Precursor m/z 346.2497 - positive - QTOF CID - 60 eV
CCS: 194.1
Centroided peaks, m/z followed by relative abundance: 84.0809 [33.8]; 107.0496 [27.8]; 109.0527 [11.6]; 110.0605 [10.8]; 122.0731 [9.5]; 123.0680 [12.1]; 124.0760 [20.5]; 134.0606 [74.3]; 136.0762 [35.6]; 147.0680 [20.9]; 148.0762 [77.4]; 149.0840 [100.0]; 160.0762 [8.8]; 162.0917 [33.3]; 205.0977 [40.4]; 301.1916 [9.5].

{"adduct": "[M+H]+", "formula": "C20H31N3O2", "fragments": "205.0977 C11H13N2O2+; 162.0917 C10H12NO+; 149.0840 C9H11NO+; 148.0762 C9H10NO+; 136.0762 C8H10NO+; 134.0606 C8H8NO+; 107.0496 C7H7O+; 84.0809 C5H10N+", "smiles": "Cc1ccc(NC2CCN(C(N)=O)CC2)cc1OCC1CCCCC1"}
